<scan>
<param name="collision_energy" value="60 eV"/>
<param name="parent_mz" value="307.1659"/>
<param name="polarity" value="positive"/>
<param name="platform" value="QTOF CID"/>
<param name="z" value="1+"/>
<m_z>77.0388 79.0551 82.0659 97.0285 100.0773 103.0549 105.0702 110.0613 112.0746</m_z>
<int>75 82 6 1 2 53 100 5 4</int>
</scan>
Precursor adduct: [M+H]+. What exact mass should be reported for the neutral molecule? 306.1580. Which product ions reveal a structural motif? 77.0388 = phenyl. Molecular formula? C16H22N2O4. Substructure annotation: amide; alcohol; benzene ring; piperidine. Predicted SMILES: NC(=O)C1(O)CCCN(C(=O)COCCc2ccccc2)C1. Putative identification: 3-hydroxy-1-[2-(2-phenylethoxy)acetyl]piperidine-3-carboxamide.
